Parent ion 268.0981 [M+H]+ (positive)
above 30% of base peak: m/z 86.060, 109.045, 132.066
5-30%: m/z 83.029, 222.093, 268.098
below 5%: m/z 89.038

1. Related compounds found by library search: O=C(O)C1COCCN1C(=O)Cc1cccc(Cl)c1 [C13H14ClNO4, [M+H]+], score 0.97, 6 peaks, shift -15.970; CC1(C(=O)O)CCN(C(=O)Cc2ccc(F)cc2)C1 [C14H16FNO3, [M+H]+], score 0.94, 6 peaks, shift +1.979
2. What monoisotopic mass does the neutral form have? 267.0907
3. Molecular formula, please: C13H14FNO4
4. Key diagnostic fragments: 109.045 = fluorobenzyl
5. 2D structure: O=C(O)C1CN(C(=O)Cc2cccc(F)c2)CCO1
6. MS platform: Bruker timsTOF Pro 2
7. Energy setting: stepped 20/40/60 eV
8. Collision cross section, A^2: 155.6
